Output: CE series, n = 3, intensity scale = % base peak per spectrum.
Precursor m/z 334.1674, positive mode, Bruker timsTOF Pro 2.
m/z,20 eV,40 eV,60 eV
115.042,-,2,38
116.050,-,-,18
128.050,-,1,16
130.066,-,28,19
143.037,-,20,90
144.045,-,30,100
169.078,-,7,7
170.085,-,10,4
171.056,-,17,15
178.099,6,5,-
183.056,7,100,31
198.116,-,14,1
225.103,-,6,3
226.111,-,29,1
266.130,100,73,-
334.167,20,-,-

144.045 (C9H6NO+) becomes the base peak at high energy, while 266.130 (C16H16N3O+) holds that role at low energy.
Question: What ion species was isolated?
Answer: [M+H]+
Question: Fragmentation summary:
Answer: 266.130 C16H16N3O+; 198.116 C13H14N2+; 183.056 C11H7N2O+; 171.056 C10H7N2O+; 170.085 C11H10N2+; 144.045 C9H6NO+; 130.066 C9H8N+; 128.050 C9H6N+
Question: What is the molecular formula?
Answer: C19H19N5O
Question: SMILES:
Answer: N#CCn1c(C(=O)N2CCCC2Cn2cccn2)cc2ccccc21
